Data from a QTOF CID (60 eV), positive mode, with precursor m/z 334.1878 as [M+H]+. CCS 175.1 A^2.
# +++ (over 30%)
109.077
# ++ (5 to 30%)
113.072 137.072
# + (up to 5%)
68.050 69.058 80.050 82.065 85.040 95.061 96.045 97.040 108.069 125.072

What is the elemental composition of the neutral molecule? C16H23N5O3
What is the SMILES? c1nn(CC)cc1OC1COCC1NC(=O)Cc1c(C)n[nH]c1C
